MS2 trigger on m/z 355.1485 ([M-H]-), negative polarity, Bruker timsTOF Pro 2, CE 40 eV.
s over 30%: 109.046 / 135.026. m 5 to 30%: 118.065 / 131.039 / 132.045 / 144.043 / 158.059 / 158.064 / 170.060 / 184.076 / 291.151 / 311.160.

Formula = C20H21FN2O3
Groups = carboxylic acid, amide, tertiary amine, benzene ring, piperazine, aryl fluoride
Smiles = O=C(O)c1ccc(CN2CCN(C(=O)Cc3ccccc3F)CC2)cc1
